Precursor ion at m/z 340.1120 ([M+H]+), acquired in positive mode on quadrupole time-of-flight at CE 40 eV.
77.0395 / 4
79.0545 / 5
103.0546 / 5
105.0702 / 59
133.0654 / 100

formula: C18H17N3O2S
smiles: COc1cccc(-c2nsc(NC(=O)c3cc(C)ccc3C)n2)c1
